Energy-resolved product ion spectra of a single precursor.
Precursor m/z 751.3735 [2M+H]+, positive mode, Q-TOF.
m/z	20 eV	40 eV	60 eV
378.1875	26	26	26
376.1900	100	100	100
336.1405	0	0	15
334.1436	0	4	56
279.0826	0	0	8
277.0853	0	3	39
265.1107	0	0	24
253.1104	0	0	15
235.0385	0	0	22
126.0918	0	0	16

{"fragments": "376.1900 C19H27ClN5O+; 334.1436 C16H21ClN5O+; 277.0853 C13H14ClN4O+; 265.1107 C14H18ClN2O+; 253.1104 C13H18ClN2O+; 235.0385 C10H8ClN4O+; 126.0918 C7H12NO+", "formula": "C19H26ClN5O", "smiles": "CC1CCCCN1C(=O)c1ccc(NCc2ncnn2C(C)C)cc1Cl"}
